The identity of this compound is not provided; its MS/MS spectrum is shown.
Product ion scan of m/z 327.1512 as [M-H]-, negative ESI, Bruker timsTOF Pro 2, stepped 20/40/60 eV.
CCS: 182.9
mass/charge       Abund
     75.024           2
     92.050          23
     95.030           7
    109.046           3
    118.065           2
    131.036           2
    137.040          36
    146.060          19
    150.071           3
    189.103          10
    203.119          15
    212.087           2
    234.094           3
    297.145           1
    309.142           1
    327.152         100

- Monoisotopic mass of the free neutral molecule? 328.1587
- Which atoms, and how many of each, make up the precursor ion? C19H20FN2O2-
- Seeing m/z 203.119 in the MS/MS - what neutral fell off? C7H5FO
- Which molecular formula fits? C19H21FN2O2
- Compute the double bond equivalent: 10
- Substructures: amide, tertiary amine, benzene ring, morpholine, aryl fluoride
- Identify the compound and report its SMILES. CC(C(=O)Nc1ccccc1)N1CCOC(c2cccc(F)c2)C1
